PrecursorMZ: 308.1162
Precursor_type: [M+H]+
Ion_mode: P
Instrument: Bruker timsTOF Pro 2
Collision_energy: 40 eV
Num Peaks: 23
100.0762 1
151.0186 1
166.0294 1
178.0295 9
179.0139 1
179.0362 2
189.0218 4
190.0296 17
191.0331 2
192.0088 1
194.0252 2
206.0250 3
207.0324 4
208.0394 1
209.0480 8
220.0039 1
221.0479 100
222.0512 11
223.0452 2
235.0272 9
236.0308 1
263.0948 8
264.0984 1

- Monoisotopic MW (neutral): 307.1088
- Top-ranked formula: C15H18ClN3O2
- Key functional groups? amide; methoxy; benzene ring; pyridine; aryl chloride
- Proposed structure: COc1ccc2ncc(Cl)c(NCC(C)(C)C(N)=O)c2c1
- Structure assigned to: 3-[(3-chloro-6-methoxyquinolin-4-yl)amino]-2,2-dimethylpropanamide
